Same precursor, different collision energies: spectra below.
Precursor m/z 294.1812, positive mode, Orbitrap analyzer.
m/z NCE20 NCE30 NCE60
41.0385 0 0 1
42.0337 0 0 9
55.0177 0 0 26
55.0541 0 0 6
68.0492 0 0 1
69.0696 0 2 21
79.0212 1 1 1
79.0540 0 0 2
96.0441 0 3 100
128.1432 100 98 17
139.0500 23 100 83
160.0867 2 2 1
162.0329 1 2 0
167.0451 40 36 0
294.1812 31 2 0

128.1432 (C8H18N+) is most intense at low collision energy but is overtaken by 96.0441 (C5H6NO+) at high collision energy.
- Which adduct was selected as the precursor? [M+H]+
- Label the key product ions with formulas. 167.0451 C7H7N2O3+, 139.0500 C6H7N2O2+, 128.1432 C8H18N+, 96.0441 C5H6NO+, 69.0696 C5H9+, 55.0177 C3H3O+
- What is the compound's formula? C15H23N3O3
- Elucidated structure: Cc1[nH]c(=O)[nH]c(=O)c1CC(=O)N1CC(C)CCCC1C
